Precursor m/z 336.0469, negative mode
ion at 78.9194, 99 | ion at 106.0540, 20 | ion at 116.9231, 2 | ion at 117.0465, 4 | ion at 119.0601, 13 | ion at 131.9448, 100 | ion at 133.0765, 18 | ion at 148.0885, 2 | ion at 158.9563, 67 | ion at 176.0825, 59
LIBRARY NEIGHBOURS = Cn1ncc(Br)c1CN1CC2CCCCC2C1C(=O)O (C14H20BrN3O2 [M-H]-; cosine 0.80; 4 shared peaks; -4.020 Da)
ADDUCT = [M-H]-
FORMULA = C13H16BrN5O
PRECURSOR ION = C13H15BrN5O-
FRAGMENTS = 176.0825 C9H10N3O-; 158.9563 C4H4BrN2-; 78.9194 Br-
SMILES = Cn1ncc(Br)c1C(=O)N1CCCCC1c1ncc[nH]1
INSTRUMENT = Bruker timsTOF Pro 2
COLLISION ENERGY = 40 eV
CCS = 163.8
